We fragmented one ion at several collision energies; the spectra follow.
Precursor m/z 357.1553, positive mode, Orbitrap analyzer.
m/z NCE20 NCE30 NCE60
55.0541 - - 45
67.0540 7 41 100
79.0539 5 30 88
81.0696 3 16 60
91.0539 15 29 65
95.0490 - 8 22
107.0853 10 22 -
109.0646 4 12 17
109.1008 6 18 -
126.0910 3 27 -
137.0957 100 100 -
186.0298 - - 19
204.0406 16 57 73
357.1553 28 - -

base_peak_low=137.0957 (C9H13O+); base_peak_high=67.0540 (C5H7+)
ADDUCT: [M+H]+
FORMULA: C18H20N4O4
SMILES: Cc1cc(C(=O)NC2C3CCOC3C23CCC3)nc2[nH]c(=O)[nH]c(=O)c12
